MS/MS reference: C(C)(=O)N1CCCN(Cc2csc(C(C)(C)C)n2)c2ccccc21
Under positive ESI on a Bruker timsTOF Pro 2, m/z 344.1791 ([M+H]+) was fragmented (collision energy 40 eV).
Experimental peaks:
S, above 30% of base peak: 98.0068 [C4H4NS+]	148.1005 [C9H12N2+]	154.0694 [C8H12NS+]	274.1381 [C15H20N3S+]	302.1693 [C17H24N3S+]
M, 5-30%: 112.0227	119.0612 [C7H7N2+]	147.0929 [C9H11N2+]	185.1084 [C12H13N2+]	227.1185	301.1617
W, below 5%: 272.1226 [C15H18N3S+]
Collision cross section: 174.2
